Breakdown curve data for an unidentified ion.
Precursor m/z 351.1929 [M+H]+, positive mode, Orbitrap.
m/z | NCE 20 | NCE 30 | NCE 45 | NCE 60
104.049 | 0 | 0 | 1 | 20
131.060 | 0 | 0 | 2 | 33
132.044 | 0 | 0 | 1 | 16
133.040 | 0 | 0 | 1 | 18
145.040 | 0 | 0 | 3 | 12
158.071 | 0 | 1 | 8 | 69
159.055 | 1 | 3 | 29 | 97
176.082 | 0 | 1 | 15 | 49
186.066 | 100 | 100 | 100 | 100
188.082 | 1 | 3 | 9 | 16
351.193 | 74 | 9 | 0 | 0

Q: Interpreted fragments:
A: 188.082 C10H10N3O+; 186.066 C10H8N3O+; 176.082 C9H10N3O+; 159.055 C9H7N2O+; 158.071 C9H8N3+; 145.040 C8H5N2O+; 133.040 C7H5N2O+; 132.044 C8H6NO+
Q: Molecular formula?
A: C19H22N6O
Q: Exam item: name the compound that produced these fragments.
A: 2-(1-methyl-1H-pyrazol-4-yl)-3-[4-(1-methyl-1H-pyrazol-5-yl)piperidine-1-carbonyl]pyridine
Q: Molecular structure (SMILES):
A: Cn1cc(-c2ncccc2C(=O)N2CCC(c3ccnn3C)CC2)cn1
